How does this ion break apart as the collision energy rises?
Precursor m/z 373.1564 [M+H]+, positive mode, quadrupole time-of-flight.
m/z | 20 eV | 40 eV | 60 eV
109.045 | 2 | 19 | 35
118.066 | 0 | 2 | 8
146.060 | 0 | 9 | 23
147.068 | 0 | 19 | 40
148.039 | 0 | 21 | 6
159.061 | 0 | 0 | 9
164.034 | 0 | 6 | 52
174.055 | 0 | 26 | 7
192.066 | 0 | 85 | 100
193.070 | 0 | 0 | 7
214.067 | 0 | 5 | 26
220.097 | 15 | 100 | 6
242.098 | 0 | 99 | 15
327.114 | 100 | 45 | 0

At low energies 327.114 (C18H16FN2O3+) dominates the spectrum; 192.066 (C10H10NO3+) does so at high energies.
Q: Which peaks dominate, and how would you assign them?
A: 327.114 C18H16FN2O3+, 220.097 C12H14NO3+, 192.066 C10H10NO3+, 174.055 C10H8NO2+, 148.039 C8H6NO2+, 147.068 C9H9NO+, 146.060 C9H8NO+, 109.045 C7H6F+
Q: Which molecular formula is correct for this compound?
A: C20H21FN2O4
Q: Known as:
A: ethyl 4-({[(4-fluorophenyl)methyl]carbamoyl}methyl)-3,4-dihydro-2H-1,4-benzoxazine-6-carboxylate
Q: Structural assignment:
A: CCOC(=O)c1ccc2c(c1)N(CC(=O)NCc1ccc(F)cc1)CCO2
